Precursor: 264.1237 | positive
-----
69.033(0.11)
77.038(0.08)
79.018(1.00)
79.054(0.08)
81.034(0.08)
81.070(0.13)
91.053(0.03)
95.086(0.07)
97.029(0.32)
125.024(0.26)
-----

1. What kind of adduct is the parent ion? [M+H]+
2. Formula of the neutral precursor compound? C14H17NO4
3. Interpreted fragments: 125.024 C6H5O3+; 97.029 C5H5O2+; 81.070 C6H9+; 79.018 C5H3O+; 69.033 C4H5O+
4. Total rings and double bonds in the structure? 7
5. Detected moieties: carboxylic acid, amide, furan
6. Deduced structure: O=C(CC1CC=CCC1)NCc1ccc(C(=O)O)o1
7. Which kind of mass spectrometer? Bruker timsTOF Pro 2
8. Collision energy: 60 eV
9. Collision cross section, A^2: 157.9
